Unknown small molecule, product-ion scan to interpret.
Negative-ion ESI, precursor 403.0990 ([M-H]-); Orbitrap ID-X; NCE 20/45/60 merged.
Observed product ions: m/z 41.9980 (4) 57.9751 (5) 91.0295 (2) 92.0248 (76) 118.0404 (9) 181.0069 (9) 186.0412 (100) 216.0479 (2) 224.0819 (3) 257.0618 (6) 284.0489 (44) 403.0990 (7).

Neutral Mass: 404.1055
Precursor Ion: C20H15N6O2S-
Fragments: 284.0489 C14H10N3O2S-; 118.0404 C6H4N3-; 41.9980 CNO-
Diagnostic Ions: 41.9980 = cyanate
Formula: C20H16N6O2S
Rdbe: 16
Groups: amide; lactam; benzene ring; imidazole; thiazole
Smiles: Cc1sc(NC(=O)c2nccn3ccnc23)nc1-c1ccc2c(c1)CCC(=O)N2
